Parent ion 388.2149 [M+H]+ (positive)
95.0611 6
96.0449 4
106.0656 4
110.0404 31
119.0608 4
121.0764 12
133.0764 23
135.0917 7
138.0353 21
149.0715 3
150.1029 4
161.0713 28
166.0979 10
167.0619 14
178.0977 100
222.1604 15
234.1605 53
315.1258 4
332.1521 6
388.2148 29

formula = C20H26FN5O2
smiles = c1nn(C)cc1C1C(CNC(=O)Cc2ccc(F)cn2)CC(=O)N1C(C)(C)C
instrument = Bruker timsTOF Pro 2
collision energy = stepped 20/40/60 eV
ccs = 190.5
